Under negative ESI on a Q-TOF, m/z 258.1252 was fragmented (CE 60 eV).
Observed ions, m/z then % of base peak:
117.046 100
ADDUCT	[M-H]-
CANDIDATE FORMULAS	C7H17N9S (-1.1 ppm), C14H17N3O2 (+1.5 ppm), C11H21ClF3N (+3.9 ppm); 12 CHNOPSFCl formulas within 10 ppm
FORMULA	C14H17N3O2
SMILES	O=C(NCC(O)C1CCC1)c1cc2cccnc2[nH]1
